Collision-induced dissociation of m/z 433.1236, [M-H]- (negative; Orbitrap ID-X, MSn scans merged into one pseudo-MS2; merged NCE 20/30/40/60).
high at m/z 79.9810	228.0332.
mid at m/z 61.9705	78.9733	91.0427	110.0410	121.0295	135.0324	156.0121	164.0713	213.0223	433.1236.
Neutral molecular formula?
C21H23FN2O5S
Structural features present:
ester, amide, sulfonamide, benzene ring, piperidine, aryl fluoride
Output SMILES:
CCOC(=O)c1cccc(S(=O)(=O)N2CCC(C(=O)Nc3ccc(F)cc3)CC2)c1
